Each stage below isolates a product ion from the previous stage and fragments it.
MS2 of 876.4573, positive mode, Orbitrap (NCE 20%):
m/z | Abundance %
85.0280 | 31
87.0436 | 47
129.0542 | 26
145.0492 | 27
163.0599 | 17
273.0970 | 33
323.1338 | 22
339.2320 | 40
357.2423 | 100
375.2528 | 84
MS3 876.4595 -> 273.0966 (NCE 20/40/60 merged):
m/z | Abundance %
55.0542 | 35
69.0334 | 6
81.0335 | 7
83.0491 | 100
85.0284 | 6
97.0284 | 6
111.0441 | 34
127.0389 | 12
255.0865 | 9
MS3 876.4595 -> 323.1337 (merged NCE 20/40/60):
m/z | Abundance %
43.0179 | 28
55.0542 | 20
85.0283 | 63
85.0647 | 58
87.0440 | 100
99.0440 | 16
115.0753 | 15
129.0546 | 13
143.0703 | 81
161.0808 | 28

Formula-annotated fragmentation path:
C42H70NO18+ -(C30H53NO11)-> C12H17O7+
C42H70NO18+ -(C29H47NO9)-> C13H23O9+
1. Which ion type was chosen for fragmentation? [M+NH4]+
2. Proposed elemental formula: C42H66O18
3. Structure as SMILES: COC1CC(OC2CCC3(C)C(CCC4C3CCC3(C)C(C5=CC(=O)OC5)C(O)CC43O)C2)OC(C)C1OC1OC(COC2OC(CO)C(O)C(O)C2O)C(O)C(O)C1O
